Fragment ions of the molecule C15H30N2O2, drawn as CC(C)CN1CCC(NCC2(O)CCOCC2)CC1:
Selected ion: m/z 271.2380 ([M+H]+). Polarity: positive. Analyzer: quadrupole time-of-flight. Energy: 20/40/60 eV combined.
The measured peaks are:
[84.0807, 16] C5H10N+; [86.0966, 4] C5H12N+; [98.0968, 5] C6H12N+; [110.0967, 3] C7H12N+; [112.1124, 4] C7H14N+; [125.1203, 3] C8H15N+; [140.1438, 100] C9H18N+; [271.2385, 85] C15H31N2O2+
Ion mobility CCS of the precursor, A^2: 164.2
